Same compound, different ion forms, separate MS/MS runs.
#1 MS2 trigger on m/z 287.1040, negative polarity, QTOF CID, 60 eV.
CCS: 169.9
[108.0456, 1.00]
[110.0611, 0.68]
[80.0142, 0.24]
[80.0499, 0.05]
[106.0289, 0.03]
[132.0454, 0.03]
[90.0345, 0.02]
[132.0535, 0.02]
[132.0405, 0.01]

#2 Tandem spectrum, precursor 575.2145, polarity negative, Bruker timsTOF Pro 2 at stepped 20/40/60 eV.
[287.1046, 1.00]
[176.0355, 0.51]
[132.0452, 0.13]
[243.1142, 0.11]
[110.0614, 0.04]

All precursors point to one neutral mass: 288.1113 from 287.1040 as [M-H]-; 288.1109 from 575.2145 as [2M-H]-.
Question: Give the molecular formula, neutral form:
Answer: C15H16N2O4
Question: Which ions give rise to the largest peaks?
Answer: from the [2M-H]- precursor, 287.1046 C15H15N2O4-; 243.1142 C14H15N2O2-; 176.0355 C9H6NO3-; 132.0452 C8H6NO-; 110.0614 C6H8NO-
Question: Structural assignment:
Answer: Cc1ccc(NC(=O)C2(C#N)CCOCC2)cc1C(=O)O
